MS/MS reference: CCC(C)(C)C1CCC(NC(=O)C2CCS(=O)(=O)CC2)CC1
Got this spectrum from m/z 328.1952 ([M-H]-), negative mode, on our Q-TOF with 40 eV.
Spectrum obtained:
major | 264.233 [C17H30NO-]	63.963 [O2S-]	236.203 [C15H26NO-]
minor | 292.175	328.198 [C17H30NO3S-]	64.971 [HO2S-]
